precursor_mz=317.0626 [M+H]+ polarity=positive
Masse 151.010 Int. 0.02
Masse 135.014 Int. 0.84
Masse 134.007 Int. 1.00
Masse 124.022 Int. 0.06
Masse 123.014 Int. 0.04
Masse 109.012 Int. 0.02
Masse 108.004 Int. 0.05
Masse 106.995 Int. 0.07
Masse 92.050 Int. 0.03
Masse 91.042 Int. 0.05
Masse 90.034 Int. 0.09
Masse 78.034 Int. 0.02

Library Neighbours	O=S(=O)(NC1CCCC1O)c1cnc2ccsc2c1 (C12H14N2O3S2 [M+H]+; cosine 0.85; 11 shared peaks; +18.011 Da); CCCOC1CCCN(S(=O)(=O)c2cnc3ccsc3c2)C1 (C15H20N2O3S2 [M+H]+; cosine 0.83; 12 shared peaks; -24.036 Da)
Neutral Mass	316.0551
Candidate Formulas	C12H16N2O4S2 (+0.6 ppm), C15H13ClN4S (+1.2 ppm), C12H20Cl2FO2P (-2.8 ppm), C15H15F3S2 (-4.4 ppm), C14H17ClO4S (+5.4 ppm); 83 CHNOPSFCl formulas within 10 ppm
Formula	C12H16N2O4S2
Smiles	c1cc2ncc(S(=O)(=O)N(C)CC(CO)CO)cc2s1
Instrument	Bruker timsTOF Pro 2
Collision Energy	60 eV
Ccs	167.3
